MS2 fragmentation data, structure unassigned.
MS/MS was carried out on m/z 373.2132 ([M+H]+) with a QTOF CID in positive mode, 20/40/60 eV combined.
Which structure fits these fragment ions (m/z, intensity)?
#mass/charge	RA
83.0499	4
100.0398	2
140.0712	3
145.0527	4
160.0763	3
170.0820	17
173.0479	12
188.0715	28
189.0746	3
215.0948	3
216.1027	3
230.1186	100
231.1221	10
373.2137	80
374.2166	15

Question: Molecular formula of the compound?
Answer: C21H28N2O4
Question: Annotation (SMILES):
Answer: CCCn1c(C)c(C(=O)N2CCOCC23CCOC3)c2cc(OC)ccc21
